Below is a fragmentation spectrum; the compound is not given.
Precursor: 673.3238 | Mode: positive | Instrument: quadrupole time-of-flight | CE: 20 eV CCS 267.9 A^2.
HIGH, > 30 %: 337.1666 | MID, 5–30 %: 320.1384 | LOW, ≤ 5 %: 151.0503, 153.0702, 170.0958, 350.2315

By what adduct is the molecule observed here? [2M+H]+. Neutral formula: C19H20N4O2. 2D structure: C(CN)(NC(=O)c1cc2n(n1)CCCO2)c1ccc2ccccc2c1. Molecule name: N-[2-amino-1-(naphthalen-2-yl)ethyl]-5H,6H,7H-pyrazolo[3,2-b][1,3]oxazine-2-carboxamide.
